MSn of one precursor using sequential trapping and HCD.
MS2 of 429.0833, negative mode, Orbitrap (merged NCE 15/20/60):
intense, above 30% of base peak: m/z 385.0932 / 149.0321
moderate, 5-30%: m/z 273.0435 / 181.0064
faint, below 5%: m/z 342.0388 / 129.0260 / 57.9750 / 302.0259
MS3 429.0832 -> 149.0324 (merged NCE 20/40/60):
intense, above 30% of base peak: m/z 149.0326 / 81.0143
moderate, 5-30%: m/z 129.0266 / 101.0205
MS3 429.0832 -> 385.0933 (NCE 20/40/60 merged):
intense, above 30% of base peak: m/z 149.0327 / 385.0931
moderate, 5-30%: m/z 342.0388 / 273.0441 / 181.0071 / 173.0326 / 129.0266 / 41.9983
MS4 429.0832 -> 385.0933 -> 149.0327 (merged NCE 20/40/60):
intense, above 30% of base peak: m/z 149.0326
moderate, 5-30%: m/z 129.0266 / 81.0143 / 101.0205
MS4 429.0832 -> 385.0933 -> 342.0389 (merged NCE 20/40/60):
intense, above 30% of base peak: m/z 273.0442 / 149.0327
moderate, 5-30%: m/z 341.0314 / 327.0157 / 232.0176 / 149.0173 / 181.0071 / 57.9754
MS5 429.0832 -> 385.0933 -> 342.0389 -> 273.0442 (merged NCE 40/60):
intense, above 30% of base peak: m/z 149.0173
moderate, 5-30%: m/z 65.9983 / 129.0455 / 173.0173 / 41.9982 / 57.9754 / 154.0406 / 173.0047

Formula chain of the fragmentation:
C17H16F3N4O4S- -(CO2)-> C16H16F3N4O2S- -(C11H12N2O2S)-> C5H4F3N2-
Question: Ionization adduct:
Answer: [M-H]-
Question: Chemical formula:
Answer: C17H17F3N4O4S
Question: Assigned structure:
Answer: Cc1[nH]nc(C(F)(F)F)c1Cc1sc2c(c1C(=O)O)c(=O)n(C)c(=O)n2C(C)C
